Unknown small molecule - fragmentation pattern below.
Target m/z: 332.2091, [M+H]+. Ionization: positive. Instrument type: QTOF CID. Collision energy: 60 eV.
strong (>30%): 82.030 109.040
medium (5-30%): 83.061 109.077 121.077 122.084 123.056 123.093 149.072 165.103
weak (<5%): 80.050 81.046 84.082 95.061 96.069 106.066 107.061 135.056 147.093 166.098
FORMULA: C17H25N5O2
GROUPS: amide, pyrazole
SMILES: Cc1nc(C2(NC(=O)c3cn(C)nc3C(C)(C)C)CCCC2)no1
